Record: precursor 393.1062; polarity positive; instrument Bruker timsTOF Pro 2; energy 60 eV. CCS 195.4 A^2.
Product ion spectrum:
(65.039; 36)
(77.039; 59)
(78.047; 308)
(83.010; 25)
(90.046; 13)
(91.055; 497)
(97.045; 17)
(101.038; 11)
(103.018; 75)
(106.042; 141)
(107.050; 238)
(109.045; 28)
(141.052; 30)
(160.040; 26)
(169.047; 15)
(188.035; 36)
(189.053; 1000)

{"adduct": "[M+H]+", "neutral_mass": "392.0984", "precursor_ion": "C19H16F3N2O4+", "fragments": "189.053 C9H8F3O+; 107.050 C7H7O+; 106.042 C7H6O+; 91.055 C7H7+; 78.047 C6H6+", "diagnostic_ions": "91.055 = benzyl/tropylium, 77.039 = phenyl", "formula": "C19H15F3N2O4", "rdbe": "12", "groups": "amide, imide, benzene ring, trifluoromethyl", "smiles": "CN1C(=O)c2ccc(C(=O)NCc3cccc(OCC(F)(F)F)c3)cc2C1=O"}
